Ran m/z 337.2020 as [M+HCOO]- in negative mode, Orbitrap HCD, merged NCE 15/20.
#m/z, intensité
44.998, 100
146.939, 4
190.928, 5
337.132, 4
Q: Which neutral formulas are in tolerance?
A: C18H28O3 (-0.2 ppm), C13H29ClN4O (+2.8 ppm), C12H29N4O2P (+3.4 ppm), C15H29FO4 (-4.1 ppm); 6 CHNOPSFCl formulas within 5 ppm
Q: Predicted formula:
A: C18H28O3
Q: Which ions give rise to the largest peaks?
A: 44.998 CHO2-
Q: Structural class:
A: Delta valerolactones
Q: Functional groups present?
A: lactone, alcohol
Q: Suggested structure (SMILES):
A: CC1C=CC2CCCCC2C1CCC1CC(O)CC(=O)O1
